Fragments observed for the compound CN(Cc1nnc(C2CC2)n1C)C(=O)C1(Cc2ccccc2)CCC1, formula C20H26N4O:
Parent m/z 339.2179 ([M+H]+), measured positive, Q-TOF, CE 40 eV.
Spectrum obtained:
# +++ (over 30%)
91.0546 [C7H7+]
# ++ (5 to 30%)
124.0875 [C6H10N3+] / 136.0871 [C7H10N3+] / 145.1019 [C11H13+] / 167.1295 [C8H15N4+]
# + (up to 5%)
67.0545 [C5H7+] / 117.0704 [C9H9+]
CCS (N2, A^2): 178.1
